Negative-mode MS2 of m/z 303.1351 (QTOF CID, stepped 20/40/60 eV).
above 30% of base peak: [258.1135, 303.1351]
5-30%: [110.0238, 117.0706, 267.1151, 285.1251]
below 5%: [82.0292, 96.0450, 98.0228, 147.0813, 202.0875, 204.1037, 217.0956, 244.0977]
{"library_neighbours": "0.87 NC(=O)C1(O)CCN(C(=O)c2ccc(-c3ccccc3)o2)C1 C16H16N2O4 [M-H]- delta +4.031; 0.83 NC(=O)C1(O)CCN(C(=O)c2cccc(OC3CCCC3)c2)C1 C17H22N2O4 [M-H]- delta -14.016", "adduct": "[M-H]-", "formula": "C16H20N2O4", "neutral_losses": "H2O (water) to 285.1251, H4O2 (two waters) to 267.1151, CH3NO (formamide (or NH3 + CO)) to 258.1135", "smiles": "COc1cccc(C2(C(=O)N3CCC(O)(C(N)=O)C3)CC2)c1"}
